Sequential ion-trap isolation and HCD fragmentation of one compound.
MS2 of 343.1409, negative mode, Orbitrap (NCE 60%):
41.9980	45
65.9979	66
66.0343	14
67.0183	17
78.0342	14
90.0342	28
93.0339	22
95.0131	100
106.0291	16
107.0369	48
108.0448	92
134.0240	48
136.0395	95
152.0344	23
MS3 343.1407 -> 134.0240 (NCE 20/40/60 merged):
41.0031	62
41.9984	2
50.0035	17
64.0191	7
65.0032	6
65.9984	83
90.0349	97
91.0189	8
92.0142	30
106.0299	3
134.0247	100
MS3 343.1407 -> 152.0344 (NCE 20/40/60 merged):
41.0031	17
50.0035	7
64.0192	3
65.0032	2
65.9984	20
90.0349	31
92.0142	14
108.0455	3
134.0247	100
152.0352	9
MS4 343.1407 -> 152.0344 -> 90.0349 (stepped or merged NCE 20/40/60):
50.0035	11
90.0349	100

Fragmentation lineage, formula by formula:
C17H19N4O4- -(C10H15N3O2)-> C7H4NO2-
C17H19N4O4- -(C10H13N3O)-> C7H6NO3- -(CH2O3)-> C6H4N-
{"adduct": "[M-H]-", "formula": "C17H20N4O4", "smiles": "Cc1noc(C2(NC(=O)Nc3ccc4c(c3)OCO4)CCCCC2)n1"}
